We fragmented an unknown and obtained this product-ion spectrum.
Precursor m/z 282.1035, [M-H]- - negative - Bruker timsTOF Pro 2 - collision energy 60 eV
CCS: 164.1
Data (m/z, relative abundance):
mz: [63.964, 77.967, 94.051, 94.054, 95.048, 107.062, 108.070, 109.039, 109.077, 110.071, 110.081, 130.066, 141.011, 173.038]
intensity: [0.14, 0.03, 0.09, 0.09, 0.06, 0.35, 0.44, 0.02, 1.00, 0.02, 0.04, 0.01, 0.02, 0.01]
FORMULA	C11H17N5O2S
SMILES	Cc1cc(NS(=O)(=O)c2c(C)nn(C)c2C)n(C)n1
